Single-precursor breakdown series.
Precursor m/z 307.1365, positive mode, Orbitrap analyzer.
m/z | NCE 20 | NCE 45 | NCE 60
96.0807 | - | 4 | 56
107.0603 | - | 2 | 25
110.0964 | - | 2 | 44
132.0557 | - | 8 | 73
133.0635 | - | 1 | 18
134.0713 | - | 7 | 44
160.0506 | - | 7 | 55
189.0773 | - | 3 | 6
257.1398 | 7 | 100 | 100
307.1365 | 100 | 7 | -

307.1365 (C15H17F2N4O+) rules the low-energy spectrum, and 257.1398 (C14H17N4O+) rules the high-energy one.
adduct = [M+H]+
fragments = 257.1398 C14H17N4O+, 160.0506 C8H6N3O+, 134.0713 C7H8N3+, 133.0635 C7H7N3+, 132.0557 C7H6N3+, 110.0964 C7H12N+, 96.0807 C6H10N+
formula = C15H16F2N4O
smiles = O=C(Cn1ncc2ncccc21)N1CCC2(CC1)CC2(F)F
